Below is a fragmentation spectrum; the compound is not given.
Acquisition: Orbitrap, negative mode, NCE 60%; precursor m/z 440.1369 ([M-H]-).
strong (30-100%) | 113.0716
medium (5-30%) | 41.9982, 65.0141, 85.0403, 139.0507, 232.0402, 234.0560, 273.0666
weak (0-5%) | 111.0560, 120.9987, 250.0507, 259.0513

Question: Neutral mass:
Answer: 441.1446
Question: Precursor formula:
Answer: C19H21F3N5O2S-
Question: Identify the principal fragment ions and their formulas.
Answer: 139.0507 C6H7N2O2-, 113.0716 C5H9N2O-, 85.0403 C3H5N2O-, 65.0141 C3HN2-, 41.9982 CNO-
Question: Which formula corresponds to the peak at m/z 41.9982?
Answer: CNO-
Question: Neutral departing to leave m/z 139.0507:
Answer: C13H14F3N3S
Question: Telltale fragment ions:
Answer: 41.9982 = cyanate
Question: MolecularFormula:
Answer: C19H22F3N5O2S
Question: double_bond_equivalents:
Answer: 10
Question: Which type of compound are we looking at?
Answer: Organic acids and derivatives > Carboxylic acids and derivatives > Amino acids, peptides, and analogues
Question: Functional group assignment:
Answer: amide, urea, pyridine, pyrrolidine, thiazole, trifluoromethyl
Question: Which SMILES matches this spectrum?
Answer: Cc1nc(NC(=O)N2CCCC2C(N)=O)sc1-c1ccnc(C(C)(C)C(F)(F)F)c1
Question: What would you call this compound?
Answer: alpelisib
